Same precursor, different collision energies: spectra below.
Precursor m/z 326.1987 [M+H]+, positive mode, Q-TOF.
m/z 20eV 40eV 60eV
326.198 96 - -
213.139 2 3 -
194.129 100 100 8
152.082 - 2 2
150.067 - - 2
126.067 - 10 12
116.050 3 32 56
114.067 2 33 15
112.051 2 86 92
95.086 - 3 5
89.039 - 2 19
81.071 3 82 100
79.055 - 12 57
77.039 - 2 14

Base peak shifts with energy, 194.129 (C10H16N3O+) first, then 81.071 (C6H9+) at the top of the ramp.
FORMULA: C18H23N5O
SMILES: Cn1c(CC2CCCCC2NCc2ccc(C#N)cc2)n[nH]c1=O
